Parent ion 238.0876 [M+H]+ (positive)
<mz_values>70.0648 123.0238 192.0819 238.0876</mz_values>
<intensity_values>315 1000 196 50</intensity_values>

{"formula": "C12H12FNO3", "smiles": "O=C(O)C1CCCN1C(=O)c1ccc(F)cc1", "instrument": "Orbitrap ID-X", "collision_energy": "NCE 20"}
